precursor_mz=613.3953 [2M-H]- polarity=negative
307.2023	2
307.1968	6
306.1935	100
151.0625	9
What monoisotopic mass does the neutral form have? 307.2008
State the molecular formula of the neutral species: C15H25N5O2
Proposed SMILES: CCc1nc(CNC(=O)N2CC(COC)(C3CCC3)C2)n[nH]1
Instrument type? Bruker timsTOF Pro 2
Which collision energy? 20 eV
CCS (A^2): 258.1
